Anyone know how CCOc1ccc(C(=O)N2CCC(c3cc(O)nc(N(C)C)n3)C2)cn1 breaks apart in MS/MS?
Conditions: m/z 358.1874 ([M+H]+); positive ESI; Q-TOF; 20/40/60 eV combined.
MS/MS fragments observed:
strong (>30%): 122.0242 150.0555 358.1879
medium (5-30%): 94.0293
CCS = 188.5
